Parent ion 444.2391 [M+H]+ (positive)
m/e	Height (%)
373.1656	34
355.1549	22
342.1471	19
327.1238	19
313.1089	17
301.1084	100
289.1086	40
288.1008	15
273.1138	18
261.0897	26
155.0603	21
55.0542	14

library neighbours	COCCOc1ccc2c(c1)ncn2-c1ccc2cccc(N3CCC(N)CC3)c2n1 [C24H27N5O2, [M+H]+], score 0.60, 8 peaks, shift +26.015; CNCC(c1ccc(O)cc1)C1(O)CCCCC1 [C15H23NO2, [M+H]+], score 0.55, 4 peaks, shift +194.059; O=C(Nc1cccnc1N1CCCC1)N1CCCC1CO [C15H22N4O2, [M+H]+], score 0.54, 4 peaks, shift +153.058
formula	C26H29N5O2
fragments	373.1656 C22H21N4O2+, 355.1549 C22H19N4O+, 327.1238 C20H15N4O+, 313.1089 C19H13N4O+, 301.1084 C18H13N4O+, 289.1086 C17H13N4O+, 273.1138 C17H13N4+, 155.0603 C10H7N2+
rdbe	15
smiles	c12ccc(OCC3(C)COC3)cc1ncn2-c1ccc2cccc(N3CCC(N)CC3)c2n1
name	Crenolanib
instrument	Orbitrap ID-X
collision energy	NCE 60
